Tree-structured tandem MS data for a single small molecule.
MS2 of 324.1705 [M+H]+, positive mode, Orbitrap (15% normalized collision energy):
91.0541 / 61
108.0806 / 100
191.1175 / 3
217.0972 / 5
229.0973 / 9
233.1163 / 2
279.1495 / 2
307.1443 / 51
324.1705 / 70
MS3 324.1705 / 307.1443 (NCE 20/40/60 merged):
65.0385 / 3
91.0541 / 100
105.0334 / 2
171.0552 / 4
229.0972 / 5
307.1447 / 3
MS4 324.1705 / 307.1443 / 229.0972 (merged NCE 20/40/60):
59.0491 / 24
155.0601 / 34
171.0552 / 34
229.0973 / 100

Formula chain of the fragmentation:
C19H22N3O2+, minus H3N gives C19H19N2O2+, minus C6H6 gives C13H13N2O2+
Neutral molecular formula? C19H21N3O2
Top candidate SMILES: COCCn1ccc2c(NC(=O)NCc3ccccc3)cccc21
